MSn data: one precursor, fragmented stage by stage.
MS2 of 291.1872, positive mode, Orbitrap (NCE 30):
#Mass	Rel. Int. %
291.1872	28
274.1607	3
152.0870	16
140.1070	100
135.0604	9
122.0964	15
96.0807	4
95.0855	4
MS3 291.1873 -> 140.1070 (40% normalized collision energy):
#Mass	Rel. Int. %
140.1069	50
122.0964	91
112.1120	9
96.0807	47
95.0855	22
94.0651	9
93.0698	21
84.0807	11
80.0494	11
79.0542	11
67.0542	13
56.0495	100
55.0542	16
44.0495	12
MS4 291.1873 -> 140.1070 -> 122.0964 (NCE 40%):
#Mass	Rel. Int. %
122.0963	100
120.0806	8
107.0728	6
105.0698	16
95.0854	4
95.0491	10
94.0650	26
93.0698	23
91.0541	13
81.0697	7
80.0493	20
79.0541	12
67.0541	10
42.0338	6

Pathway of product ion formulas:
C17H24FN2O+ -(C9H10FN)-> C8H14NO+ -(H2O)-> C8H12N+
ADDUCT: [M+H]+
FORMULA: C17H23FN2O
SMILES: O=C(CCC1CCNCC1)NC1CC1c1cccc(F)c1
